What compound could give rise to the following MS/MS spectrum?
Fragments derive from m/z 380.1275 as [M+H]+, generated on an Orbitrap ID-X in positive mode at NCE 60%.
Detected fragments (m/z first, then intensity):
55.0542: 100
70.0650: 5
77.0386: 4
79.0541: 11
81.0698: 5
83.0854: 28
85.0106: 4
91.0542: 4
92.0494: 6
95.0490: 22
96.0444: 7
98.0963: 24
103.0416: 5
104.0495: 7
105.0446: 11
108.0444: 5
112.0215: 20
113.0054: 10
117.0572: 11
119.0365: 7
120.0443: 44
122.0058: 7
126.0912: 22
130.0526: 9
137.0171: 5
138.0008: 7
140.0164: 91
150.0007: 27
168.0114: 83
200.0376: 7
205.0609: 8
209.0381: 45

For [M+H]+ the neutral molecule weighs 380.1275 - 1.0073 = 379.1202.
Elemental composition C17H21N3O5S (+0.1 ppm, RDBE 9), picked from 64 formulas within 5 ppm.
Can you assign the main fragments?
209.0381 C9H9N2O2S+, loss of C8H13NO3
168.0114 C7H6NO2S+, loss of C10H16N2O3
150.0007 C7H4NOS+, loss of C10H18N2O4
140.0164 C6H6NOS+, loss of C11H16N2O4
120.0443 C7H6NO+, loss of C10H16N2O4S
83.0854 C6H11+, loss of C11H11N3O5S
55.0542 C4H7+, loss of C13H15N3O5S
Which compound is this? METHYL [3-(1-AZEPANYLCARBONYL)-4,4-DIOXIDO-1H-4,1,2-BENZOTHIADIAZIN-1-YL]ACETATE, C17H21N3O5S, SMILES COC(=O)CN1N=C(C(=O)N2CCCCCC2)S(=O)(=O)c2ccccc21.
